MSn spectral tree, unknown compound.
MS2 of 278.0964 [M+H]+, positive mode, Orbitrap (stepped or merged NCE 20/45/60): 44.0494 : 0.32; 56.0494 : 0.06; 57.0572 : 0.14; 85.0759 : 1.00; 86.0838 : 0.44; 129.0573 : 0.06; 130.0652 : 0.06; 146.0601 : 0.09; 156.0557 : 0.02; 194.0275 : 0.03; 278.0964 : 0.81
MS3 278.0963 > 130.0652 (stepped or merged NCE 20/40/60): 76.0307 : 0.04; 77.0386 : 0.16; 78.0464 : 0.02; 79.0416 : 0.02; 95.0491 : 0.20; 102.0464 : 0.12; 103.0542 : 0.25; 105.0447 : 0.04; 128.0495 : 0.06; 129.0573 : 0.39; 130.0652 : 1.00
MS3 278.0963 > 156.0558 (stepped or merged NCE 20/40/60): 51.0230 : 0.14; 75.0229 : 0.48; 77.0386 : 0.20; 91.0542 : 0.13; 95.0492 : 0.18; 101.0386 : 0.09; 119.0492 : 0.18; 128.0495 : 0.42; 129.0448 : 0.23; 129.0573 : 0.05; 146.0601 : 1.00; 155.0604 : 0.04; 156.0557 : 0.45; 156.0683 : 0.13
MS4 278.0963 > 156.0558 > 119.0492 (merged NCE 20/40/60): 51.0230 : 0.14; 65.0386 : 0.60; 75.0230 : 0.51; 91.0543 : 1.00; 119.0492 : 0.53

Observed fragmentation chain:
C13H16N3O2S+ -(C4H8N2O2S)-> C9H8N+
Question: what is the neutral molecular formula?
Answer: C13H15N3O2S
Question: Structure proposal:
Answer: O=S(=O)(c1cccc2cnccc12)N1CCNCC1
